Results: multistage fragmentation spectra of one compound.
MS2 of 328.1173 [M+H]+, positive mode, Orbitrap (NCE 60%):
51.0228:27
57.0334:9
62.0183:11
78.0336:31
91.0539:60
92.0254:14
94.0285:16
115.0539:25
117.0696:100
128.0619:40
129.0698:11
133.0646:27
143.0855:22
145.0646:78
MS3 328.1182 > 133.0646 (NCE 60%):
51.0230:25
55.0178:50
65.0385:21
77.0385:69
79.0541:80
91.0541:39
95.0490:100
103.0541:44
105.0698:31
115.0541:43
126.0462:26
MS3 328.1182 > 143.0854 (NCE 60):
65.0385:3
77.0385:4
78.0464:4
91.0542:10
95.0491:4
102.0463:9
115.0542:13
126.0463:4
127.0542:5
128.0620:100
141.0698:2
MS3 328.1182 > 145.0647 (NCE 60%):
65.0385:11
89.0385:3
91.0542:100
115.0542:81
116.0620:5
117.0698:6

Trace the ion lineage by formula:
C18H18NO5+ -(C9H9NO4)-> C9H9O+
C18H18NO5+ -(C7H7NO5)-> C11H11+
C18H18NO5+ -(C8H9NO4)-> C10H9O+
Assigned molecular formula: C18H17NO5
Structure, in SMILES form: c1ccc([N+](=O)[O-])c(OCC2CC(Cc3ccccc3)C(=O)O2)c1
Exam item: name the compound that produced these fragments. 3BDO
